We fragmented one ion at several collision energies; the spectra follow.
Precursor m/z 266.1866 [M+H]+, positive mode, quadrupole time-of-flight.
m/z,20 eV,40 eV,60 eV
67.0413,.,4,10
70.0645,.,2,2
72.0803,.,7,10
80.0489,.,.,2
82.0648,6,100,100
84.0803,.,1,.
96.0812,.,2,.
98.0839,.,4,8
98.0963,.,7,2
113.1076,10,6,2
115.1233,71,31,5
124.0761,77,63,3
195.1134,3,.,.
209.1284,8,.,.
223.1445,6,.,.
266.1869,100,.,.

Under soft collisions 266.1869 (C14H24N3O2+) leads; under hard collisions 82.0648 (C5H8N+) leads.
Question: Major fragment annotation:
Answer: 124.0761 C7H10NO+; 115.1233 C6H15N2+; 113.1076 C6H13N2+; 82.0648 C5H8N+; 72.0803 C4H10N+; 67.0413 C4H5N+
Question: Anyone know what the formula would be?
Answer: C14H23N3O2
Question: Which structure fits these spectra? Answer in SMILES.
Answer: Cc1noc(C)c1C(C)C(=O)N1CCN(C)CC1C
